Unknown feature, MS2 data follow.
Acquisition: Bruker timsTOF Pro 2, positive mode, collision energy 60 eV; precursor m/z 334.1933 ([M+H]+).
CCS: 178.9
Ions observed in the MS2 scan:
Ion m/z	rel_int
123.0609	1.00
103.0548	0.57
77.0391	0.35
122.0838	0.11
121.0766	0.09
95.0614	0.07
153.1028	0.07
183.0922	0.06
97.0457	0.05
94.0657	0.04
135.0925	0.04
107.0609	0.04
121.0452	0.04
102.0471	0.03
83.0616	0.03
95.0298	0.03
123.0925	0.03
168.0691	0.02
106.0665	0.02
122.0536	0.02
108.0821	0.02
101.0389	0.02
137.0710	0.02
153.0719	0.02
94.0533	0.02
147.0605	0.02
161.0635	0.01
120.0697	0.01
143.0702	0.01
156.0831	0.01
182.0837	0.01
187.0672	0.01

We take [M+H]+, so the intact neutral weighs 334.1933 - 1.0073 = 333.1860 Da.
Taking C18H24FN3O2 from the 28 candidates at 10 ppm (+2.3 ppm error, RDBE 8).
The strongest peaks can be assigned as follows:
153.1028 C8H13N2O+, loss of C10H12FNO
123.0609 C8H8F+, loss of C10H17N3O2
122.0838 C7H10N2+, loss of C11H15FNO2
121.0452 C8H6F+, loss of C10H19N3O2
107.0609 C6H7N2+, loss of C12H18FNO2
103.0548 C8H7+, loss of C10H18FN3O2
97.0457 C6H6F+, loss of C12H19N3O2
94.0657 C6H8N+, loss of C12H17FN2O2
77.0391 C6H5+, loss of C12H20FN3O2; phenyl
Likely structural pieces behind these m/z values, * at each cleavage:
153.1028 *C1CCOC1c1ccnn1C
123.0609 *Cc1ccc(F)c(C*)c1
121.0452 *Cc1ccc(F)c(C*)c1
97.0457 *c1ccc(F)c(*)c1
The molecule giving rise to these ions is C1(CNCc2ccc(F)c(COC)c2)CCOC1c1ccnn1C (C18H24FN3O2).
